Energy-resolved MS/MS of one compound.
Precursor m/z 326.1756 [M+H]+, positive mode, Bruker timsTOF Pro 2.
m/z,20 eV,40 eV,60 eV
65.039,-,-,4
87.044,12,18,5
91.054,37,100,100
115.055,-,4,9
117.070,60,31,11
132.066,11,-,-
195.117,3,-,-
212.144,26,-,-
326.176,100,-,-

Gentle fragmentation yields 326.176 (C20H24NO3+) as the main ion, while stronger fragmentation makes 91.054 (C7H7+) the main ion.
Main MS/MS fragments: 212.144 C15H18N+; 132.066 C5H10NO3+; 117.070 C9H9+; 91.054 C7H7+; 87.044 C4H7O2+. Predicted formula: C20H23NO3. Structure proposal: O=C(NCC(Cc1ccccc1)c1ccccc1)C1COCCO1.
